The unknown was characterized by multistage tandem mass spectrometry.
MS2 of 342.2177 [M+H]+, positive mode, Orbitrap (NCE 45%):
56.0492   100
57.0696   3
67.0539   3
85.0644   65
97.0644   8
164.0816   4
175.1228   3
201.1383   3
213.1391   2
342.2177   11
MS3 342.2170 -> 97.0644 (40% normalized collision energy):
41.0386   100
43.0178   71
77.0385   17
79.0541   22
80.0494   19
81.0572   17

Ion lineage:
C20H28N3O2+ -(C14H19N3O)-> C6H9O+
1. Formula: C20H27N3O2
2. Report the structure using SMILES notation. CC(C)(C)c1nc2ccccc2n1C1CN(C(=O)C2CCCCO2)C1
3. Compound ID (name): 2-tert-butyl-1-[1-(oxane-2-carbonyl)azetidin-3-yl]-1H-1,3-benzodiazole
